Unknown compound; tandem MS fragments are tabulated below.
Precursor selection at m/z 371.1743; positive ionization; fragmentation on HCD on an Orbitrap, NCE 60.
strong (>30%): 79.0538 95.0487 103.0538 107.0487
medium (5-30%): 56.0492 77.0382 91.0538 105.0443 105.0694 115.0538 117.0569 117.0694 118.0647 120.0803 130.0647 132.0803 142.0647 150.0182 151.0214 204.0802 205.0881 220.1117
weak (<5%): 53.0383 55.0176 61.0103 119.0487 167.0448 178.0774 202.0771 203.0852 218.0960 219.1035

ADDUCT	[M+H]+
FORMULA	C24H22N2O2
SMILES	c1(OCC(=O)NCC(c2ccccc2)c2c[nH]c3ccccc23)ccccc1
